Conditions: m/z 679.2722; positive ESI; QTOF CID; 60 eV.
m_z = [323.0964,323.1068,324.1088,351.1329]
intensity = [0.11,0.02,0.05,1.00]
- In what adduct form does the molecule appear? [2M+Na]+
- Elemental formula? C18H20N2O4
